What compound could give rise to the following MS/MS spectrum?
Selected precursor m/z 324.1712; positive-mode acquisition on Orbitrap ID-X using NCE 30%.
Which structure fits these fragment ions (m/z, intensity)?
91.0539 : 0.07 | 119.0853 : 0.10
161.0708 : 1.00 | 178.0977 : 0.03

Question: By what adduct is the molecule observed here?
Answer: [M+H]+
Question: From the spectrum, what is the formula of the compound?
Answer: C19H21N3O2
Question: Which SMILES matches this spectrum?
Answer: CCC(C(=O)NCc1cc(-c2ccco2)n(C)n1)c1ccccc1
